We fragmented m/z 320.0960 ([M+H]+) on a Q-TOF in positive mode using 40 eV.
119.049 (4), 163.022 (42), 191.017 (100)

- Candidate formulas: C16H17NO4S (+2.8 ppm), C11H24Cl2NO3P (+5.1 ppm), C9H18FNO10 (-8.6 ppm); 57 CHNOPSFCl formulas within 10 ppm
- Candidate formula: C16H17NO4S
- Formula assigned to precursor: C16H18NO4S+
- Give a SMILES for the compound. COC(=O)CC1(NC(=O)c2cc3ccc(OC)cc3s2)CC1
